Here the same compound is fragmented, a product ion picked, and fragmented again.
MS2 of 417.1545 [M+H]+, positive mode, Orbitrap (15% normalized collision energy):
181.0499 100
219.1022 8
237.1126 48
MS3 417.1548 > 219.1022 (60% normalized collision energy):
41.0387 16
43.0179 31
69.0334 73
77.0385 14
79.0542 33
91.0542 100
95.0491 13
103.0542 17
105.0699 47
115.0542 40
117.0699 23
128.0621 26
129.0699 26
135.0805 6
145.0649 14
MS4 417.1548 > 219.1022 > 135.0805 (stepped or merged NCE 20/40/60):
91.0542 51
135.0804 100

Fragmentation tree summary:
C22H25O8+ -(C9H10O5)-> C13H15O3+ -(C4H4O2)-> C9H11O+
1. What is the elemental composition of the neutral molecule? C22H24O8
2. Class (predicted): Organoheterocyclic compounds / Azaphilones
3. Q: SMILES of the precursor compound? CC=CC1=CC2=C(CO1)C(=O)C(C)(O)C(OC(=O)c1c(O)cc(OC)c(O)c1C)C2
